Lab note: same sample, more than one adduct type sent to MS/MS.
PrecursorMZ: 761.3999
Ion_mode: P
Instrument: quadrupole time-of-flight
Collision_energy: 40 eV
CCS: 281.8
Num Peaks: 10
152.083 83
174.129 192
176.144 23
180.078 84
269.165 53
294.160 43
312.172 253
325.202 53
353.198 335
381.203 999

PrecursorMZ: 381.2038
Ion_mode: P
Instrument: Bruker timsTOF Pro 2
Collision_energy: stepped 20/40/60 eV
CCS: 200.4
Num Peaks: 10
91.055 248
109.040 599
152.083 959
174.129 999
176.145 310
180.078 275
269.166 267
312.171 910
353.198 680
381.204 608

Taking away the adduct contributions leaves 380.1963 from 761.3999 as [2M+H]+, 380.1965 from 381.2038 as [M+H]+.
- What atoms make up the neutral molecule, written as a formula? C20H24N6O2
- Major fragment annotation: from the [M+H]+ precursor, 176.145 C12H18N+; 174.129 C12H16N+; 109.040 C5H5N2O+; 91.055 C7H7+
- Molecular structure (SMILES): C1(Cc2ccccc2)CCN(C(=O)c2nnn(Cc3nnc(C)o3)c2C)CC1
